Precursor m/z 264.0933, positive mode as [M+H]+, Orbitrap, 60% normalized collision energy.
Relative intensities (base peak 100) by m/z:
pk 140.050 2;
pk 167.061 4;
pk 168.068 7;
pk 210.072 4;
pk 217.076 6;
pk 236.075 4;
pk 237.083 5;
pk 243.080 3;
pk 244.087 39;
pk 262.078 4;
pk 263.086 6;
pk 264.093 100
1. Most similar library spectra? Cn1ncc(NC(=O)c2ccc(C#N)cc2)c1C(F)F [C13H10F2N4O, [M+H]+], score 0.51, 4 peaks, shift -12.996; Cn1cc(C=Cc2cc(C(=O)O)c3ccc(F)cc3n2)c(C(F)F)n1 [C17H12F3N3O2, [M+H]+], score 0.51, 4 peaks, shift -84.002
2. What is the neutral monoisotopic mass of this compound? 263.0859
3. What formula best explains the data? C16H10FN3
4. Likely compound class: Pyridoindoles
5. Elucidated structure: Fc1ccc(-c2ccc3c(c2)[nH]c2ccncc23)cn1
